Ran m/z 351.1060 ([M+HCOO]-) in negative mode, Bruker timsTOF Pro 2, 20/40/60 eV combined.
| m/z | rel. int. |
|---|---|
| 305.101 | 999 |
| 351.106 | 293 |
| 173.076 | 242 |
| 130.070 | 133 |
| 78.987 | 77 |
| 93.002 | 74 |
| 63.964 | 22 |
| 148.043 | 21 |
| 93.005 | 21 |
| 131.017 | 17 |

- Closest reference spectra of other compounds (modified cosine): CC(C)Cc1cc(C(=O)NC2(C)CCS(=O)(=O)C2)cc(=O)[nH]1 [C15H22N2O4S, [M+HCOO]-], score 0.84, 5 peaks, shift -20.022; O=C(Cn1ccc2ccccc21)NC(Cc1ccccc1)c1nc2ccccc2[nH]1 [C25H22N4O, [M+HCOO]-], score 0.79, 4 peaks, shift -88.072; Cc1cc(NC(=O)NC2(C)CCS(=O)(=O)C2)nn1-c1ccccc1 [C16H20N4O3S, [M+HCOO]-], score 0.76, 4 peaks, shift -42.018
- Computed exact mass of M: 306.1072
- Formulas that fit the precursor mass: C8H19FN2O9 (+1.1 ppm), C12H22N2O3S2 (+2.0 ppm), C10H19N4O5P (-4.9 ppm), C12H14F4N4O (-8.4 ppm); 48 CHNOPSFCl formulas within 10 ppm
- Which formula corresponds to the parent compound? C12H22N2O3S2
- Ion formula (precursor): C13H23N2O5S2-
- Give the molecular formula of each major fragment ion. 305.101 C12H21N2O3S2-, 173.076 C7H13N2OS-, 130.070 C6H12NS-, 93.002 C2H5O2S-, 78.987 CH3O2S-
- Identify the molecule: 1-(1,1-dioxo-1lambda6-thian-3-yl)-3-[(2-methylthiolan-2-yl)methyl]urea
- Structure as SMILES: CC1(CNC(=O)NC2CCCS(=O)(=O)C2)CCCS1
